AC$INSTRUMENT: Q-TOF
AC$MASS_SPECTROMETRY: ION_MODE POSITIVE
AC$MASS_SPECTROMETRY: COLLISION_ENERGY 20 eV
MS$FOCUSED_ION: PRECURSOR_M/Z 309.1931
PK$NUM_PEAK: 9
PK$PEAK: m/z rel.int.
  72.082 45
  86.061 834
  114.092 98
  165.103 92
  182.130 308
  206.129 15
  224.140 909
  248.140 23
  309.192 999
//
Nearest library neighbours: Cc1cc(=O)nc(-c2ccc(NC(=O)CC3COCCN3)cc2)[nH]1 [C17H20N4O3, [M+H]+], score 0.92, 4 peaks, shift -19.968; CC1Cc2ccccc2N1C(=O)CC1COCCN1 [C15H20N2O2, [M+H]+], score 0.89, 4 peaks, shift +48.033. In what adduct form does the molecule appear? [M+H]+. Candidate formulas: C15H24N4O3 (+3.2 ppm), C15H32O2S2 (+4.7 ppm), C20H24N2O (-9.9 ppm); 15 CHNOPSFCl formulas within 10 ppm. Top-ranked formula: C15H24N4O3. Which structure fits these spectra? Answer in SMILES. CC(C)C(NC(=O)CC1COCCN1)c1nc(C2CC2)no1.
